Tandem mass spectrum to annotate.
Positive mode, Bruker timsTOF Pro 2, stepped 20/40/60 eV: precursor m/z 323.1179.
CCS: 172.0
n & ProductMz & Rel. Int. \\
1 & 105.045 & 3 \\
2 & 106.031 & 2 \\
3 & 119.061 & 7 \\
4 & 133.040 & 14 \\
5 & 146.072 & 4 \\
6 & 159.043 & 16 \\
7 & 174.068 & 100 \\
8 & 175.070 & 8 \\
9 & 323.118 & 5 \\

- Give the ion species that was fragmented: [M+H]+
- Formula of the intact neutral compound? C14H18N4O3S
- Annotated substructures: amide, pyrazole
- Molecule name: (2S)-2-methyl-4-[4-(1-methyl-1H-pyrazol-4-yl)-1H-pyrrole-3-carbonyl]-1lambda6-thiomorpholine-1,1-dione
- Annotation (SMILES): c1nn(C)cc1-c1c[nH]cc1C(=O)N1CCS(=O)(=O)C(C)C1
